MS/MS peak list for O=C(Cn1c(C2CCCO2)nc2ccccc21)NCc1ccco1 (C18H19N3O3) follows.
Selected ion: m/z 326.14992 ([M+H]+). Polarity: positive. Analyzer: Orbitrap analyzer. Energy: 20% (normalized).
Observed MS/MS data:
```
326.14984 (int. 100) (C18H20N3O3+)
81.03331 (int. 11) (C5H5O+)
```
